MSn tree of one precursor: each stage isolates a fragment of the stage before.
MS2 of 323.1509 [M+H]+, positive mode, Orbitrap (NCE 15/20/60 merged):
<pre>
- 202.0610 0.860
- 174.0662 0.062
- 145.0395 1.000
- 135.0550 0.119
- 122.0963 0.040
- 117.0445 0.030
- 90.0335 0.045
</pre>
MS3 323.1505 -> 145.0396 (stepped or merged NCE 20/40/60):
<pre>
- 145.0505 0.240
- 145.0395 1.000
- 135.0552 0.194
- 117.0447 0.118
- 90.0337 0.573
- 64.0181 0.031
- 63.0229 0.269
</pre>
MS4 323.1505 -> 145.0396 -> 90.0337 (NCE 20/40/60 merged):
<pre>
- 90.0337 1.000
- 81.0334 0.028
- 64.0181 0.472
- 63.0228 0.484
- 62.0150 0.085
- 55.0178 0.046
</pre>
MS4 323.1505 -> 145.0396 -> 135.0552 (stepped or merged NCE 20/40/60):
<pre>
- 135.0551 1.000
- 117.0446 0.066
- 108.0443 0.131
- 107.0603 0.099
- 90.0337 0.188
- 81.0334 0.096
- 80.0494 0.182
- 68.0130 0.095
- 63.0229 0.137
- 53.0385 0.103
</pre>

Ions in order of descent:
C18H19N4O2+ -(C10H14N2O)-> C8H5N2O+ -(C2HNO)-> C6H4N+
Formula:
C18H18N4O2
Canonical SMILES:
Cc1cccc(C)c1NC(=O)CNC(=O)c1ccc2[nH]ncc2c1
